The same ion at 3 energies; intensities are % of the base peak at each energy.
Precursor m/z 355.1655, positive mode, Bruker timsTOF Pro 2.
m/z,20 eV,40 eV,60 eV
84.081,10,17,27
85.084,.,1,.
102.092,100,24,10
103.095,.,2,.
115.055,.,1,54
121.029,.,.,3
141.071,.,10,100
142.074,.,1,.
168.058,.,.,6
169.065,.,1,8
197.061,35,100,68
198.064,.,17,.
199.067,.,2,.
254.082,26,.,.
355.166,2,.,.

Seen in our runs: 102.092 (C5H12NO+) tops the low-energy scan, 141.071 (C11H9+) tops the high-energy scan.
Question: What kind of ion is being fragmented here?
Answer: [M+H]+
Question: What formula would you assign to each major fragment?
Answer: 254.082 C15H12NO3+, 197.061 C13H9O2+, 141.071 C11H9+, 102.092 C5H12NO+, 84.081 C5H10N+
Question: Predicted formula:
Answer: C20H22N2O4
Question: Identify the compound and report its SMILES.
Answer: O=C(NCC(=O)N1CCCC(O)C1)c1ccc(Oc2ccccc2)cc1
